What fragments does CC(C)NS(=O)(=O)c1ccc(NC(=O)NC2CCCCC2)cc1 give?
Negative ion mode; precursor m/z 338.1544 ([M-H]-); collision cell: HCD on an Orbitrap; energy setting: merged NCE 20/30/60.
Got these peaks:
above 30% of base peak:
213.071 [C9H13N2O2S-]
5-30%:
92.050 [C6H6N-], 105.996 [C2H4NO2S-], 107.037 [C6H5NO-], 121.020 [C3H7NO2S-], 136.007, 155.004 [C6H5NO2S-], 338.156
below 5%:
63.962 [O2S-], 64.970 [HO2S-], 91.042 [C6H5N-]
